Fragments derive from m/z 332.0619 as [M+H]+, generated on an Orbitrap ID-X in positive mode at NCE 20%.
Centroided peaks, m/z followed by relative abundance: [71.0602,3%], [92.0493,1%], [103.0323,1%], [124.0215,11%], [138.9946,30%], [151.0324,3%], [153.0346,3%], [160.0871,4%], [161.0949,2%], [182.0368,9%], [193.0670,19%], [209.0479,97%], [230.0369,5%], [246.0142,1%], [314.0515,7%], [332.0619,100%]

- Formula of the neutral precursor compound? C16H14ClN3OS
- Tentative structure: c1ccc(Cl)cc1C(=O)N1CCN=C1SCc1cccnc1
